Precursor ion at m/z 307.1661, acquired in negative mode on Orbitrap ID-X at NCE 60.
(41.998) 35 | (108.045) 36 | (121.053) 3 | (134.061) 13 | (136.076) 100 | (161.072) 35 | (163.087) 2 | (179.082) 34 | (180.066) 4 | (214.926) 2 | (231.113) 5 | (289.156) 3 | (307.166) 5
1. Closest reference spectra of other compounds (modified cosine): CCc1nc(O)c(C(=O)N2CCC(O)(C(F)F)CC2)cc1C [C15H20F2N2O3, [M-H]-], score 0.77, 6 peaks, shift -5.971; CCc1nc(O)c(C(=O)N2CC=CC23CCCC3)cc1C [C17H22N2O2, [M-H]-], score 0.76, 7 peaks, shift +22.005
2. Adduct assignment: [M-H]-
3. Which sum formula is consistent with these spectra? C16H24N2O4
4. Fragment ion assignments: 179.082 C9H11N2O2-; 161.072 C9H9N2O-; 136.076 C8H10NO-; 108.045 C6H6NO-; 41.998 CNO-
5. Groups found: amide; alcohol; pyridine
6. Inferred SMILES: CCc1[nH]c(=O)c(C(=O)NC2(CCO)CCOCC2)cc1C
